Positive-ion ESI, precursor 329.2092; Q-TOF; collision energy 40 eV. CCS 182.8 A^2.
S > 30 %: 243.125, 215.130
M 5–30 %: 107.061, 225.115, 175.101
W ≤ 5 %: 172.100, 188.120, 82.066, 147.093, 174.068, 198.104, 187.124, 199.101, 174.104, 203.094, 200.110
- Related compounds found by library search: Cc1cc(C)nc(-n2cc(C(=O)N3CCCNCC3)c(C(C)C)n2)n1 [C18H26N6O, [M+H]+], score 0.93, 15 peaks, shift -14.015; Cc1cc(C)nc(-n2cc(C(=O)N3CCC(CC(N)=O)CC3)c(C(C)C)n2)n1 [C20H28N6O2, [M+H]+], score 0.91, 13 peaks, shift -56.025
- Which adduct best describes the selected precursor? [M+H]+
- Formula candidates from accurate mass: C17H24N6O (+2.3 ppm), C22H26F2 (+5.1 ppm), C16H28N2O5 (+6.4 ppm); 25 CHNOPSFCl formulas within 10 ppm
- Best-fit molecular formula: C17H24N6O
- Interpreted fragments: 243.125 C13H15N4O+, 225.115 C13H13N4+, 215.130 C12H15N4+, 188.120 C11H14N3+, 175.101 C9H11N4+, 107.061 C6H7N2+
- Unsaturation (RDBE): 9
- Functional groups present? amide, secondary amine, piperazine, pyrazole, pyrimidine
- Propose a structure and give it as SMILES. Cc1cc(C)nc(-n2cc(C(=O)N3CCNCC3)c(C(C)C)n2)n1
